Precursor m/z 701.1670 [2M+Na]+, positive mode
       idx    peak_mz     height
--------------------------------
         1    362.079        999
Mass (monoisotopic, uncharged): 339.0889. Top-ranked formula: C14H17N3O5S. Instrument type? Bruker timsTOF Pro 2. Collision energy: 20 eV. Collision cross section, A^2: 257.3.
